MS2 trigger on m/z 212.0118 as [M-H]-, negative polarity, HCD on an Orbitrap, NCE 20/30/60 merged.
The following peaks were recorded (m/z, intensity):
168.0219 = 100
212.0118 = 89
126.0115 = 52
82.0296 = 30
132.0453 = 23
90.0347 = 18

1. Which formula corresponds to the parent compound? C9H8ClNO3
2. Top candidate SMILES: CC(=O)Nc1ccc(C(=O)O)c(Cl)c1
